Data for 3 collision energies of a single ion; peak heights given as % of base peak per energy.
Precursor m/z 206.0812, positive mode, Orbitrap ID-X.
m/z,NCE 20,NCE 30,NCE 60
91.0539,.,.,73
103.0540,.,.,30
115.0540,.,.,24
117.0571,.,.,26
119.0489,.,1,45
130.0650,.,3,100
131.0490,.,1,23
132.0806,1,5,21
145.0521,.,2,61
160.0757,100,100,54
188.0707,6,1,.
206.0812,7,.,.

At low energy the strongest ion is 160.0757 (C10H10NO+), but at high energy 130.0650 (C9H8N+) outgrows it.
Identify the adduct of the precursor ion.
[M+H]+
Write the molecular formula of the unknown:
C11H11NO3
Give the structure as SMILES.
O=C(O)CN1CCc2ccccc2C1=O
